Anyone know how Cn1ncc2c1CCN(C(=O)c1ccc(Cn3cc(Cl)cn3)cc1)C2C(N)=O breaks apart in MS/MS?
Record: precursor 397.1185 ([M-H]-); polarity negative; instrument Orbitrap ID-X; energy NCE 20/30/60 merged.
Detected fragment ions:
         m/e     I(rel) %          Ion
======================================
      41.998           61         CNO-
     100.991          100    C3H2ClN2-
     252.115           10   C15H14N3O-
     354.112           37 C18H17ClN5O-
     397.119           25 C19H18ClN6O2-
